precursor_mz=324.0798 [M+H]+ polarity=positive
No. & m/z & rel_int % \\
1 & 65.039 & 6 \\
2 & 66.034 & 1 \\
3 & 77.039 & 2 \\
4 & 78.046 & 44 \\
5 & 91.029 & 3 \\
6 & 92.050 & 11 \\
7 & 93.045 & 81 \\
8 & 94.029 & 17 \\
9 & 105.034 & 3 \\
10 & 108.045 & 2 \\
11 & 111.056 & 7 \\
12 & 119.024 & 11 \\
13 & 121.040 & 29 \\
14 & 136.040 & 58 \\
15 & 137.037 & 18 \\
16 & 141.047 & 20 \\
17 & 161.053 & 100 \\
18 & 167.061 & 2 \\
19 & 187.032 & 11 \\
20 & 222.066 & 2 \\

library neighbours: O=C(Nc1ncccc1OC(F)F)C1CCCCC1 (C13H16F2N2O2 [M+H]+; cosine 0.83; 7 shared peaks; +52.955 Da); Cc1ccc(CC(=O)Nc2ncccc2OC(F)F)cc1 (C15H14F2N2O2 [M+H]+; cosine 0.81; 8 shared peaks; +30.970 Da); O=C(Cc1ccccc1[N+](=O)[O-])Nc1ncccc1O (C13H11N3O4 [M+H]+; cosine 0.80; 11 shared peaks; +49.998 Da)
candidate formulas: C14H11F2N3O4 (+2.4 ppm), C14H14FN3O3S (-4.5 ppm), C11H15F2N3O4S (-8.1 ppm); 75 CHNOPSFCl formulas within 10 ppm
formula: C14H11F2N3O4
fragments: 187.032 C7H5F2N2O2+, 161.053 C6H7F2N2O+, 121.040 C6H5N2O+, 94.029 C5H4NO+, 93.045 C5H5N2+
diagnostic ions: 77.039 = phenyl
smiles: O=C(Cc1ccccc1[N+](=O)[O-])Nc1ncccc1OC(F)F
instrument: Bruker timsTOF Pro 2
collision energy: 40 eV
ccs: 163.3
